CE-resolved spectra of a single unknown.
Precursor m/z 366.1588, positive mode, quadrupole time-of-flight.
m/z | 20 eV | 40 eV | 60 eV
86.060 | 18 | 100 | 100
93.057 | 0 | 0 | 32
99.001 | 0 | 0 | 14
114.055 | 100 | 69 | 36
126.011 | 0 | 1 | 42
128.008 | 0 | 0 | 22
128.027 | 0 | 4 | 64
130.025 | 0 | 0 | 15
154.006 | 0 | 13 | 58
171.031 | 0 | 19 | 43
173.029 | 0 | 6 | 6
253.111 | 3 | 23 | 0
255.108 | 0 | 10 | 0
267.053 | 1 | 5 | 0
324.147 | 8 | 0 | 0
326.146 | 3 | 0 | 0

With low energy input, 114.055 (C5H8NO2+) is the prominent product ion; with high energy input, 86.060 (C4H8NO+) is.
- What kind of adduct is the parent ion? [M+H]+
- Based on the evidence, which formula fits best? C18H24ClN3O3
- Resolved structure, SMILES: CC(=O)N(C)CC(=O)Nc1ccc(Cl)c(C(=O)NC2CCCCC2)c1
